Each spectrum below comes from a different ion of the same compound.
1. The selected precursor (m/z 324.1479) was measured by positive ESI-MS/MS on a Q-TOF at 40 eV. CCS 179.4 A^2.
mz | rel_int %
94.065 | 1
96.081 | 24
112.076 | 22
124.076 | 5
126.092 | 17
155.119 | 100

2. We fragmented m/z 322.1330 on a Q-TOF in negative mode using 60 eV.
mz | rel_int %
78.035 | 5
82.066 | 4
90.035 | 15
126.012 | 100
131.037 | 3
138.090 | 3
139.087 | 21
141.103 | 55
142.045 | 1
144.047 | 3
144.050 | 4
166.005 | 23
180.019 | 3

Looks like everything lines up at 323.1406 from 324.1479 as [M+H]+; 323.1403 from 322.1330 as [M-H]- neutral.
Which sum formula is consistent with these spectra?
C16H22ClN3O2
Major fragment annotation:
from the [M+H]+ precursor, 155.119 C8H15N2O+, 126.092 C7H12NO+, 124.076 C7H10NO+, 112.076 C6H10NO+, 96.081 C6H10N+
Suggested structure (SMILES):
CNC(=O)C1CCN(CCC(=O)Nc2cccc(Cl)c2)CC1
